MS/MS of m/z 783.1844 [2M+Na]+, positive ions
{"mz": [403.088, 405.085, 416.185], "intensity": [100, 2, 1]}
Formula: C18H15F3N2O4
Rdbe: 11
Instrument: Bruker timsTOF Pro 2
Collision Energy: stepped 20/40/60 eV
Ccs: 269.6
